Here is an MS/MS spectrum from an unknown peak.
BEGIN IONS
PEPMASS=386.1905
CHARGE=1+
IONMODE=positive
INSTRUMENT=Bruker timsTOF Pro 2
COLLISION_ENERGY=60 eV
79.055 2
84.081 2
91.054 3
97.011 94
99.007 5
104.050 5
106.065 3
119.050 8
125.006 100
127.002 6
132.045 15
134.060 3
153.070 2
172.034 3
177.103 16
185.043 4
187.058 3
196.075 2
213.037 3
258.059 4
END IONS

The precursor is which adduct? [M+H]+
What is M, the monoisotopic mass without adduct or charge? 385.1824
Proposed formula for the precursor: C21H28N3O2S+
What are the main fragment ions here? 177.103 C10H13N2O+, 132.045 C8H6NO+, 125.006 C6H5OS+, 119.050 C8H7O+, 97.011 C5H5S+
What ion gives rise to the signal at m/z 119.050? C8H7O+
To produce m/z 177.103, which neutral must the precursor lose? C11H15NOS
Marker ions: 91.054 = benzyl/tropylium, 84.081 = tetrahydropyridinium (piperidine type)
Neutral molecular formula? C21H27N3O2S
Proposed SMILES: CCNC(=O)c1cccc(CNC(=O)c2ccc(CN3CCCCC3)s2)c1
